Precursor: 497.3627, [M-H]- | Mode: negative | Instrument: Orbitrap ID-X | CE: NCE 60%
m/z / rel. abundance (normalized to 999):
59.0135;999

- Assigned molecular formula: C32H50O4
- Chemotaxonomic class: Lipids and lipid-like molecules > Prenol lipids > Triterpenoids
- Resolved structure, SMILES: CC(=O)OC1CCC2(C)C(CCC3(C)C2CC=C2C4C(C)C(C)CCC4(C)CCC23C)C1(C)C(=O)O
- Common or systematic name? 3-Acetyl-beta-boswellic acid
- Family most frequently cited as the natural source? Burseraceae
